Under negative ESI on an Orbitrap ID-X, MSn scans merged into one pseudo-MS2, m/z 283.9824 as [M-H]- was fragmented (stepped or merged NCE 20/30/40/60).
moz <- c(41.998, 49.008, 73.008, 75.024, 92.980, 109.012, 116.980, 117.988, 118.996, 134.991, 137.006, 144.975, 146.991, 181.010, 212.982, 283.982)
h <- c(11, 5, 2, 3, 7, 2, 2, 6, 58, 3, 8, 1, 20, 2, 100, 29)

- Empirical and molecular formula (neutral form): C11H5F2NO4S
- Likely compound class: Organoheterocyclic compounds > Benzodioxoles
- Structure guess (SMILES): O=C1NC(=O)C(=Cc2ccc3c(c2)OC(F)(F)O3)S1
